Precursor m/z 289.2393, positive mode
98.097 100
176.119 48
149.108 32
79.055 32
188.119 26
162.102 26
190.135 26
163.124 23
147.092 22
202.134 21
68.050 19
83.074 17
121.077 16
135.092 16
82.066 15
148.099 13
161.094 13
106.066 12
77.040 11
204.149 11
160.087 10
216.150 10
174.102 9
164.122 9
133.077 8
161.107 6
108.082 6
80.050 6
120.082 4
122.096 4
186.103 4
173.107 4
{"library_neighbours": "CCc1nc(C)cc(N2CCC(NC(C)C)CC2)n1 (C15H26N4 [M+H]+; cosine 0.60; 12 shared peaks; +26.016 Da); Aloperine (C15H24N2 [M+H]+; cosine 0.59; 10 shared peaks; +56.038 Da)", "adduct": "[M+H]+", "formula": "C17H28N4", "rdbe": "6", "smiles": "CN(C)C1CCCN(c2nc(C)nc3c2CCCC3)CC1", "instrument": "Bruker timsTOF Pro 2", "collision_energy": "60 eV", "ccs": "171.0"}
